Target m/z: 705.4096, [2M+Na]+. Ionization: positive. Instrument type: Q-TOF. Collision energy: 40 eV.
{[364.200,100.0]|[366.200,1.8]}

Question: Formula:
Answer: C20H27N3O2
Question: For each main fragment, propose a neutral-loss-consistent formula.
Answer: 364.200 C20H27N3NaO2+
